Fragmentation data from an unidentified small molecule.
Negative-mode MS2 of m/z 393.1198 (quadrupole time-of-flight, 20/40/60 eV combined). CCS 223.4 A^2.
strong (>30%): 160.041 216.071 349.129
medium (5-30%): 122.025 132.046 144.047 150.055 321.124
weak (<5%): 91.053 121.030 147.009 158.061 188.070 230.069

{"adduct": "[M-H]-", "formula": "C20H18N4O5", "smiles": "c1ccccc1C(NC(=O)c1nnn(-c2ccc3c(c2)OCCO3)c1C)C(=O)O"}
